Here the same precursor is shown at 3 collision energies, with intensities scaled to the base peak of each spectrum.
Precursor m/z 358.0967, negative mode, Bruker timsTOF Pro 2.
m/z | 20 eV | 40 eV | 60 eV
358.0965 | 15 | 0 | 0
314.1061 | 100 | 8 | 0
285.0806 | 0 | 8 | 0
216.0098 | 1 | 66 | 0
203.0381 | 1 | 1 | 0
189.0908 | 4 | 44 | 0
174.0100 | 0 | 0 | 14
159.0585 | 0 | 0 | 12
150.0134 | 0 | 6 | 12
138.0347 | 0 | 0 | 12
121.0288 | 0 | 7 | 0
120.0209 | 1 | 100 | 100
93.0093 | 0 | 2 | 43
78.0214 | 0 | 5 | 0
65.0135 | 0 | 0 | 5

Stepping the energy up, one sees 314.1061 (C17H17ClN3O-) lose its lead to 120.0209 (C5H2N3O-).
Question: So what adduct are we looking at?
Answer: [M-H]-
Question: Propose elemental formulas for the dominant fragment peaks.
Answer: 314.1061 C17H17ClN3O-; 174.0100 C10H5ClN-; 150.0134 C8H5ClN-; 120.0209 C5H2N3O-; 93.0093 C4HN2O-
Question: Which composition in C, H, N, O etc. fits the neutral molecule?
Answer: C18H18ClN3O3
Question: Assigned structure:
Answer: O=C(O)c1cnc(C(=O)N(Cc2ccccc2Cl)C2CCCC2)cn1
